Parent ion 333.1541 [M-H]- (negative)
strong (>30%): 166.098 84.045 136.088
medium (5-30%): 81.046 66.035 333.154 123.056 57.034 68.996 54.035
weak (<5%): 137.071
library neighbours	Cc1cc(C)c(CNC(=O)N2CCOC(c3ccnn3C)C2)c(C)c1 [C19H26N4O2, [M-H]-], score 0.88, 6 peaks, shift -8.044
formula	C14H21F3N4O2
precursor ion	C14H20F3N4O2-
fragments	166.098 C8H12N3O-, 136.088 C7H10N3-, 123.056 C6H7N2O-, 84.045 C4H6NO-, 81.046 C4H5N2-, 68.996 CF3-, 66.035 C4H4N-, 57.034 C3H5O-
smiles	CC(C)C(NC(=O)N1CCOC(c2ccnn2C)C1)C(F)(F)F
instrument	Orbitrap ID-X
collision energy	NCE 20/30/60 merged
